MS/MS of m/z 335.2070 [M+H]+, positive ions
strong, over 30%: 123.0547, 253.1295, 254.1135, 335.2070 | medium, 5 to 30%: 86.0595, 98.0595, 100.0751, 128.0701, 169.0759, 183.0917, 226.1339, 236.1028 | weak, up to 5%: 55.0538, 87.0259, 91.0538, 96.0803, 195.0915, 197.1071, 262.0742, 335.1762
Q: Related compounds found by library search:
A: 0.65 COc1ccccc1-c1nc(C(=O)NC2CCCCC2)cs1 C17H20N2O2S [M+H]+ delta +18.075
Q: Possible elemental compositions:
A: C16H30O7 (+1.7 ppm), C17H26N4O3 (-2.3 ppm), C10H23FN10O2 (+2.3 ppm); 10 CHNOPSFCl formulas within 5 ppm
Q: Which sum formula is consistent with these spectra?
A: C17H26N4O3
Q: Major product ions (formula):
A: 253.1295 C11H17N4O3+; 236.1028 C11H14N3O3+; 123.0547 C6H7N2O+; 100.0751 C5H10NO+; 98.0595 C5H8NO+; 96.0803 C6H10N+; 86.0595 C4H8NO+; 55.0538 C4H7+
Q: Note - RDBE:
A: 7
Q: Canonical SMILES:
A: Cc1cc(C(=O)N2CCOCC2)nn1CC(=O)NC1CCCCC1
Q: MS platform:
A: Orbitrap ID-X
Q: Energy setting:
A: stepped or merged NCE 20/30/60
